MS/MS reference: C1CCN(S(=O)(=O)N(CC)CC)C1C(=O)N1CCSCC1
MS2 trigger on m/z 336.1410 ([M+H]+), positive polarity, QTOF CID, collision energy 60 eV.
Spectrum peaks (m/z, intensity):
167.996 127
166.000 999
130.032 174 C5H8NOS+
102.038 799 C4H8NS+
87.026 215 C4H7S+
79.980 74 H2NO2S+
73.011 129 C3H5S+
70.029 135 C3H4NO+
CCS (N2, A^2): 171.2
